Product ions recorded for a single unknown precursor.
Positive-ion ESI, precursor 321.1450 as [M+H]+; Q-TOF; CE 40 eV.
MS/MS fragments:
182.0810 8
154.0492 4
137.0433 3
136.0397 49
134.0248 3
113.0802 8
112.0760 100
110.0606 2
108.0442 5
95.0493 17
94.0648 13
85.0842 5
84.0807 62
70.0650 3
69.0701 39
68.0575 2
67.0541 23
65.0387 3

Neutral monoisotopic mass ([M+H]+): 321.1450 - 1.0073 = 320.1377 Da
How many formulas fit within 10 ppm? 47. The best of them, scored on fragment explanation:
C9H20N8O3S -0.6 ppm, 96%
C16H20N2O5 +1.6 ppm, 96%
C10H21N6O4P +4.8 ppm, 95%
C14H17FN6O2 -6.2 ppm, 95%
C9H17FN8O4 +6.4 ppm, 96%
Coverage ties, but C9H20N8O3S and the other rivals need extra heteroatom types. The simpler C16H20N2O5 is right (+1.6 ppm; RDBE 8).
Subformula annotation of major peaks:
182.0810 C9H12NO3+, loss of C7H9NO2
136.0397 C7H6NO2+, loss of C9H15NO3
112.0760 C6H10NO+, loss of C10H11NO4
108.0442 C6H6NO+, loss of C10H15NO4
95.0493 C6H7O+, loss of C10H14N2O4
94.0648 C6H8N+, loss of C10H13NO5
84.0807 C5H10N+, loss of C11H11NO5
69.0701 C5H9+, loss of C11H12N2O5
67.0541 C5H7+, loss of C11H14N2O5
Q: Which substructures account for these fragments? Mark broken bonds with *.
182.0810 *Nc1ccc(O)c(C(=O)OCC)c1
112.0760 *C1CCCCC(=O)N1
108.0442 *Nc1ccc(O)c(*)c1
95.0493 *c1ccc(O)c(*)c1
Final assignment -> ethyl 2-hydroxy-5-(7-oxoazepane-2-amido)benzoate, C16H20N2O5, CCOC(=O)c1cc(NC(=O)C2CCCCC(=O)N2)ccc1O
